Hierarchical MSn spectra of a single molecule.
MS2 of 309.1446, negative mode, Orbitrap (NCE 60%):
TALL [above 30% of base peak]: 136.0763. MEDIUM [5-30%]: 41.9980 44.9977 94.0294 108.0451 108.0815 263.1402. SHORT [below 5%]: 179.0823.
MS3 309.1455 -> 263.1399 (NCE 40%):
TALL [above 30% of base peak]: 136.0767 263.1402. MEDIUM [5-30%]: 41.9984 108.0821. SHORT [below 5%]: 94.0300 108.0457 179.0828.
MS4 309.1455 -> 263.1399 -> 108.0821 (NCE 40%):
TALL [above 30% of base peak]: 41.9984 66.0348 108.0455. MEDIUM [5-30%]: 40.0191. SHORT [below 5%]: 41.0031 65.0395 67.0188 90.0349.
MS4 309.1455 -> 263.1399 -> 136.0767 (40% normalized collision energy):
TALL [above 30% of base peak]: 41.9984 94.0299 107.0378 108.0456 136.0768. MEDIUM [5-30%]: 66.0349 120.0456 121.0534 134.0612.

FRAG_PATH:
C15H21N2O5- -(CH2O2)-> C14H19N2O3- -(C7H9NO3)-> C7H10N-
C15H21N2O5- -(CH2O2)-> C14H19N2O3- -(C6H9NO2)-> C8H10NO-
- Adduct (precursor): [M+HCOO]-
- what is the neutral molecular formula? C14H20N2O3
- Which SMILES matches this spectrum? CC(C)c1cc(C(=O)NC2(C)CCOC2)cc(=O)[nH]1
